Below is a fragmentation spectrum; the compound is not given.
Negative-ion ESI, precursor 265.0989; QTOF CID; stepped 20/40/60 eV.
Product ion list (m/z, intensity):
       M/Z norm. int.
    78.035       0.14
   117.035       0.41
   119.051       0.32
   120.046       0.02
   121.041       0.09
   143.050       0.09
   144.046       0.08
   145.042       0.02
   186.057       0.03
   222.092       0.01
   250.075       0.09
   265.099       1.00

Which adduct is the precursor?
[M-H]-
What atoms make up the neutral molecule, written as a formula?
C16H14N2O2
Structural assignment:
CC(NC(=O)c1ccncc1)c1cc2ccccc2o1
Record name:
N-[1-(1-benzofuran-2-yl)ethyl]pyridine-4-carboxamide
